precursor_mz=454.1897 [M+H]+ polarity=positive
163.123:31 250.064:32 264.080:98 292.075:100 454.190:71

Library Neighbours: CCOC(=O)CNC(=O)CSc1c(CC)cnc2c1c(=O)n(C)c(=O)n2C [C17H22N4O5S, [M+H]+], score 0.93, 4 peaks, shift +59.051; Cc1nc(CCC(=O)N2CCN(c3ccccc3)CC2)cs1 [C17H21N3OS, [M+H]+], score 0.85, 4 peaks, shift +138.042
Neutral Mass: 453.1835
Candidate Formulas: C19H31F3N3O2PS (-0.5 ppm), C24H28N3O4P (+1.5 ppm), C23H27N5O3S (-2.3 ppm), C22H35Cl2F2NS (-2.4 ppm), C16H34Cl2FN3O6 (+3.4 ppm); 97 CHNOPSFCl formulas within 5 ppm
Formula: C23H27N5O3S
Precursor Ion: C23H28N5O3S+
Rdbe: 13
Smiles: N1(c2ccccc2)CCN(C(=O)CSc2c(CC)cnc3c2c(=O)n(C)c(=O)n3C)CC1
Instrument: Orbitrap ID-X
Collision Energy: NCE 20%
